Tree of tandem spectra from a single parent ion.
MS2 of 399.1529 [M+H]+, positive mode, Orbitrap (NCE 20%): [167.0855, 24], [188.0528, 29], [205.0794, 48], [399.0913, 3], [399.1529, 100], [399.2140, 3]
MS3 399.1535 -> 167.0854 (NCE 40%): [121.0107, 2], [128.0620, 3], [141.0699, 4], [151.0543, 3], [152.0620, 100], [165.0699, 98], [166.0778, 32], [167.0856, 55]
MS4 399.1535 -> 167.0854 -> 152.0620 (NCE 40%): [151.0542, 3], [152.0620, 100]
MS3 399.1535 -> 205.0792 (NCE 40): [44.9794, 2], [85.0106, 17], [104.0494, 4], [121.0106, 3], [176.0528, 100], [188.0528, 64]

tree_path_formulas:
C25H23N2OS+ -(C12H12N2OS)-> C13H11+ -(CH3)-> C12H8+
C25H23N2OS+ -(C14H10O)-> C11H13N2S+
Question: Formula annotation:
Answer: C25H22N2OS
Question: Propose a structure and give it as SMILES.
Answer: c1ccc(C(C(=O)NCCc2csc(-c3ccccc3)n2)c2ccccc2)cc1
Question: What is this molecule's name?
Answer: 2,2-diphenyl-N-[2-(2-phenyl-1,3-thiazol-4-yl)ethyl]acetamide
